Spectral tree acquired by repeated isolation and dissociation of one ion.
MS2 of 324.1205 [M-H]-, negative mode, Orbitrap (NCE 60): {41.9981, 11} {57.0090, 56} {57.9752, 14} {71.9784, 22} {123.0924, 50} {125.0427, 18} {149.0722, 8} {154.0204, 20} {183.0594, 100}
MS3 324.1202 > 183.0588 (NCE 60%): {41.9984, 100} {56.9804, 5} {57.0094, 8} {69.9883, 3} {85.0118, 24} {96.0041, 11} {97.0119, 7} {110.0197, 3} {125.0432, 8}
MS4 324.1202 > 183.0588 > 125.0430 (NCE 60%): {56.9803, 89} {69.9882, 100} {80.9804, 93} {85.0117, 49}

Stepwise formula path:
C15H22N3OS2- -(C7H11NS)-> C8H11N2OS- -(CH2N2O)-> C7H9S-
- Which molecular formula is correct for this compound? C15H23N3OS2
- Structure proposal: CCc1c(C(=O)NNC(=S)NC2CCCCC2)csc1C
